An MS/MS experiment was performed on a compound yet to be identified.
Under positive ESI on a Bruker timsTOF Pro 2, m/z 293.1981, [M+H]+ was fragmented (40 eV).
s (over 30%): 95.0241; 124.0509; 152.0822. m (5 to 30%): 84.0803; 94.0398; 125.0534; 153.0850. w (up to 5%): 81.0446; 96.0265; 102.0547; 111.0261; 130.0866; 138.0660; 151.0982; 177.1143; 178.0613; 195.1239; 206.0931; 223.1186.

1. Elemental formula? C15H24N4O2
2. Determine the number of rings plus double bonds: 6
3. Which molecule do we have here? (3S)-3-methyl-4-[1-(pentan-3-yl)-1H-pyrazole-5-carbonyl]-1,4-diazepan-2-one
4. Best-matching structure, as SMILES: C1CNC(=O)C(C)N(C(=O)c2ccnn2C(CC)CC)C1
